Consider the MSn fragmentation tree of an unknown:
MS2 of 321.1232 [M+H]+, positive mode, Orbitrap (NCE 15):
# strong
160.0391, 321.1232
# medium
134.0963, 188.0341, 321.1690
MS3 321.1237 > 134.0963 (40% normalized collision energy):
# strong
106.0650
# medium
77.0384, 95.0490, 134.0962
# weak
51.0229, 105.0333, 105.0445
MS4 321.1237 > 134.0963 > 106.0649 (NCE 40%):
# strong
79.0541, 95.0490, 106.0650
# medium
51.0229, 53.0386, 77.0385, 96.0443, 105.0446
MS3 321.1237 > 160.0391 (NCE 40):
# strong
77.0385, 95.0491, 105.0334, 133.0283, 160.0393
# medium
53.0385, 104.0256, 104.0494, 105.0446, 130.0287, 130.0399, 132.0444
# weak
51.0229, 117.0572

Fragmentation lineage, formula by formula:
C19H17N2O3+ -(C10H5NO3)-> C9H12N+ -(C2H4)-> C7H8N+
C19H17N2O3+ -(C10H11NO)-> C9H6NO2+
Question: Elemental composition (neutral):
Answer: C19H16N2O3
Question: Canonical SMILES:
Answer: O=C1c2ccccc2C(=O)N1CC(=O)N1CCCc2ccccc21
